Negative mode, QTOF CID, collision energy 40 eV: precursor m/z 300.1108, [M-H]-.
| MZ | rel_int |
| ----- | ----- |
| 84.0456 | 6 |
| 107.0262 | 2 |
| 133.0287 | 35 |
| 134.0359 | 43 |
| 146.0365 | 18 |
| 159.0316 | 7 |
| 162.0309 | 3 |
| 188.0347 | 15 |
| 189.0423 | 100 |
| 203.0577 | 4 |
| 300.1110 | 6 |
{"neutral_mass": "301.1175", "precursor_ion": "C14H14N5O3-", "formula": "C14H15N5O3", "rdbe": "10", "groups": "amide; pyridine; imidazole", "smiles": "O=C(c1ccc2[nH]c(=O)[nH]c2n1)N1CCN(C(=O)C2CC2)C1"}
